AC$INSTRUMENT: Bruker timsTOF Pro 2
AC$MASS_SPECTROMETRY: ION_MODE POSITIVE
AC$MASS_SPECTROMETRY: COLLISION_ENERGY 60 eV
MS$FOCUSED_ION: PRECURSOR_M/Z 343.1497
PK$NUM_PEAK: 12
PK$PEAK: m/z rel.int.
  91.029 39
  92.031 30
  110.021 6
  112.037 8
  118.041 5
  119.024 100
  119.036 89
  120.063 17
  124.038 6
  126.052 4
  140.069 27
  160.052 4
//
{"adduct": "[M+H]+", "fragments": "140.069 C5H9F3N+, 119.036 C5H3N4+, 92.031 C3H4F2N+", "formula": "C14H17F3N6O", "smiles": "CC1CN(C(=O)c2ccc3[nH]nnc3n2)CC(C)N1CC(F)(F)F"}
